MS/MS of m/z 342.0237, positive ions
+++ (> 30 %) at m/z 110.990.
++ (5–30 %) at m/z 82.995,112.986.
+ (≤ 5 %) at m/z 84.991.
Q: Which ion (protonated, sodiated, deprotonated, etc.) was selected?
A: [M+H]+
Q: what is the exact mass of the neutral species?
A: 341.0156
Q: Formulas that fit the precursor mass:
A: C8H10F2N5O4PS (+1.5 ppm), C14H13Cl2N3OS (+2.3 ppm), C18H9F2NS2 (+5.8 ppm), C9H7ClF3N5O4 (+7.5 ppm), C11H17Cl2N3OS2 (-7.6 ppm); 110 CHNOPSFCl formulas within 10 ppm
Q: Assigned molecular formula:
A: C14H13Cl2N3OS
Q: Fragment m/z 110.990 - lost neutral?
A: C9H11Cl2N3
Q: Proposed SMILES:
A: O=C(c1ccsc1)N1CCN(c2ncc(Cl)cc2Cl)CC1
Q: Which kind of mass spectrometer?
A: Bruker timsTOF Pro 2
Q: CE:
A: 60 eV
Q: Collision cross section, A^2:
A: 172.5
